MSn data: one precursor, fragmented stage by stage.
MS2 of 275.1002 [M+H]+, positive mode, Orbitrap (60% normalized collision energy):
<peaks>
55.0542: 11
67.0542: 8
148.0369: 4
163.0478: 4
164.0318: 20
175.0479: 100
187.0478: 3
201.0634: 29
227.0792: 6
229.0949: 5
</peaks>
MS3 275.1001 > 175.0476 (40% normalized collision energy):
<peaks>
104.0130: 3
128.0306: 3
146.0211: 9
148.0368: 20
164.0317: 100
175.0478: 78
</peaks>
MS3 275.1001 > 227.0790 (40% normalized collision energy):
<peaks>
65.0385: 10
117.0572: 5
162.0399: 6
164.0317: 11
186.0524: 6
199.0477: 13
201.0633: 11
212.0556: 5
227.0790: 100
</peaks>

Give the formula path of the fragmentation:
C12H14F3N2O2+ -(C5H8O2)-> C7H6F3N2+
C12H14F3N2O2+ -(CH4O2)-> C11H10F3N2+
Formula: C12H13F3N2O2
Smiles: O=C(O)C1CCN(c2ccc(C(F)(F)F)cn2)CC1
